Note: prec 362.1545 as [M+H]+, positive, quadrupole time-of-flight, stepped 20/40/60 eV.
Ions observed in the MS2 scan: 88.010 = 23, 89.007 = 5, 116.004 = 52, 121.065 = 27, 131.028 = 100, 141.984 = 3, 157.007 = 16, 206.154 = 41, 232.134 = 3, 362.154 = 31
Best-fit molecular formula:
C18H23N3O3S
Which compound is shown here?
N-(5-methoxy-1,3-thiazol-2-yl)-2-(4-methoxyphenyl)azepane-1-carboxamide
Propose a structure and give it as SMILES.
COc1ccc(C2CCCCCN2C(=O)Nc2ncc(OC)s2)cc1
